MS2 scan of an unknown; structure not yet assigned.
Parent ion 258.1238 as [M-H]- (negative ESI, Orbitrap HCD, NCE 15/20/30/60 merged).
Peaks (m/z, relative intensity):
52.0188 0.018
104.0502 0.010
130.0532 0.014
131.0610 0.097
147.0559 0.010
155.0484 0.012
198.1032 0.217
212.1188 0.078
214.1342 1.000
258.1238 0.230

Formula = C14H17N3O2
Smiles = CC(C)(C)c1cc(C(=O)O)nn1Cc1cccnc1
